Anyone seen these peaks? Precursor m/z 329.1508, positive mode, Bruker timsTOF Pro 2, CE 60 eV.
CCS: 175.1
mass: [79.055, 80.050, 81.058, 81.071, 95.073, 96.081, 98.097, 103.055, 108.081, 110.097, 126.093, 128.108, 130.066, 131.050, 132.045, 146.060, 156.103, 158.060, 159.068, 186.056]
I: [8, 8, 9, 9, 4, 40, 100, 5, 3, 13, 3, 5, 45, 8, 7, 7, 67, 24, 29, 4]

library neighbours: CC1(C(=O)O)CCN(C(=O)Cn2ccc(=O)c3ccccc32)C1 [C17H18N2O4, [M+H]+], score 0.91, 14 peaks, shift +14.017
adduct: [M+H]+
formula: C18H20N2O4
fragments: 159.068 C10H9NO+, 158.060 C10H8NO+, 156.103 C8H14NO2+, 130.066 C9H8N+, 110.097 C7H12N+, 98.097 C6H12N+, 96.081 C6H10N+, 81.071 C6H9+
groups: carboxylic acid, amide, benzene ring, pyridine, pyrrolidine
smiles: CC1CN(C(=O)Cn2ccc(=O)c3ccccc32)CC1(C)C(=O)O
